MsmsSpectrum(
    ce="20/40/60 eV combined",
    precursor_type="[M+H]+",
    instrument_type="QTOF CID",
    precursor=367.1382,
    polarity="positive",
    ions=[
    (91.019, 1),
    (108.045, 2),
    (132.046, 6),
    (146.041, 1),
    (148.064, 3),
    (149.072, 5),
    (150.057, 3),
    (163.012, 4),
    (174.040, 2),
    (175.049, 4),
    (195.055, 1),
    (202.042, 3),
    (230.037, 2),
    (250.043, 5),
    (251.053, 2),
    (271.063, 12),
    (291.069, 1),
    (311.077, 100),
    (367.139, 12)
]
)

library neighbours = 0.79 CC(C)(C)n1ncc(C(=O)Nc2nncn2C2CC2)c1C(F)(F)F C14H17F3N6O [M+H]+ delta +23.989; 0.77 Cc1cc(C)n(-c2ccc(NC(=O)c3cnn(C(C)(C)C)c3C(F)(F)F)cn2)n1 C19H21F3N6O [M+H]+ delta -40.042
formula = C17H17F3N4O2
fragments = 311.077 C13H10F3N4O2+, 271.063 C13H8FN4O2+, 175.049 C9H7N2O2+, 163.012 C5H2F3N2O+
name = 1-tert-butyl-N-(2-methyl-1,3-benzoxazol-5-yl)-5-(trifluoromethyl)-1H-pyrazole-4-carboxamide
smiles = Cc1nc2cc(NC(=O)c3cnn(C(C)(C)C)c3C(F)(F)F)ccc2o1
